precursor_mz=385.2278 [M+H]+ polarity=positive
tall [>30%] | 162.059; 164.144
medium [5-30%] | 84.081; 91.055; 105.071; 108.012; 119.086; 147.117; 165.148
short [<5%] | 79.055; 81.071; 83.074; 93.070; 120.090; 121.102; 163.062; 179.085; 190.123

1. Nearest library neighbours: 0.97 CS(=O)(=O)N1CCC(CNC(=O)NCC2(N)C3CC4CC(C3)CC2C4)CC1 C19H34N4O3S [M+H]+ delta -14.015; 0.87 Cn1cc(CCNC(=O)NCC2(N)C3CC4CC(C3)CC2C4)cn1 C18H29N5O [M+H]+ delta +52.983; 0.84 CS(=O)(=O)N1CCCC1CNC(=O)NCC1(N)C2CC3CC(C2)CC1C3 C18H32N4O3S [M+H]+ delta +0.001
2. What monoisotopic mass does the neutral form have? 384.2195
3. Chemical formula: C18H32N4O3S
4. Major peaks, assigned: 164.144 C11H18N+; 162.059 C6H12NO2S+; 147.117 C11H15+; 119.086 C9H11+; 84.081 C5H10N+
5. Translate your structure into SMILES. CS(=O)(=O)N1CCCC(NC(=O)NCC2(N)C3CC4CC(C3)CC2C4)C1
6. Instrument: Bruker timsTOF Pro 2
7. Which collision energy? 60 eV
8. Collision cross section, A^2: 184.3
